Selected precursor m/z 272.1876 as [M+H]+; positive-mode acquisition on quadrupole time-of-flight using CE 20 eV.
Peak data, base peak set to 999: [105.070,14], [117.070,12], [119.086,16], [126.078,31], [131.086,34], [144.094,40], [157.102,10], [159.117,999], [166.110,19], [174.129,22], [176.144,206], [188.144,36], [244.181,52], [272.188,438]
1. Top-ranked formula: C15H21N5
2. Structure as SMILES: Cc1cccc(C2CCCN2Cc2nnn(C)n2)c1C
